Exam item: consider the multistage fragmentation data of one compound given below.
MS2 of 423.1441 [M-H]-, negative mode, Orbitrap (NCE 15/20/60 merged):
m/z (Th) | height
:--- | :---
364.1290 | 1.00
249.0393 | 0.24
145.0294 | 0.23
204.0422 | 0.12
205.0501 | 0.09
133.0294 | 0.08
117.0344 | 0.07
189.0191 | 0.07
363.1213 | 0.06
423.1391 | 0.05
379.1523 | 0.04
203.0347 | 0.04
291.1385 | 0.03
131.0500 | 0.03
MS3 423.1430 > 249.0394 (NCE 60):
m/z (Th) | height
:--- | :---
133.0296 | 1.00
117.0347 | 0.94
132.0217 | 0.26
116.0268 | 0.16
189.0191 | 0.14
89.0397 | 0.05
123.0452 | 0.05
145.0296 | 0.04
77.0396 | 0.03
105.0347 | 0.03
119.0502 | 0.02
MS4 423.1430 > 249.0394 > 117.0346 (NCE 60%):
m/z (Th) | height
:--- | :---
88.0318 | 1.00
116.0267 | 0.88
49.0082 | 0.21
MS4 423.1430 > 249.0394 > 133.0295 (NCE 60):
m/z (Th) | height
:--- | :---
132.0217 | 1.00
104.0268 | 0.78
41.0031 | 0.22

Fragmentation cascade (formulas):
C24H23O7- -(C12H14O)-> C12H9O6- -(C4H4O5)-> C8H5O-
C24H23O7- -(C12H14O)-> C12H9O6- -(C4H4O4)-> C8H5O2-
- Elemental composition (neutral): C24H24O7
- What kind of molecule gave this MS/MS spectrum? Fatty acid esters
- Can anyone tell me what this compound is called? butyrolactone i
- Proposed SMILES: COC(=O)C1(Cc2ccc(O)c(CC=C(C)C)c2)OC(=O)C(O)=C1c1ccc(O)cc1
- Which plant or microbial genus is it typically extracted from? Aspergillus
